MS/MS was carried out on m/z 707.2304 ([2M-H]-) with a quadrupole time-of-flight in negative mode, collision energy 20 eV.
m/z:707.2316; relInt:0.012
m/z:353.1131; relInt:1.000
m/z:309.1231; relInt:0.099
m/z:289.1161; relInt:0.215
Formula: C17H17F3N2O3
Fragments: 289.1161 C16H15F2N2O-
Groups: carboxylic acid; amide; benzene ring; indole; pyrrolidine; trifluoromethyl
Smiles: Cc1cc2ccccc2n1CC(=O)N1CCC(C(=O)O)(C(F)(F)F)C1
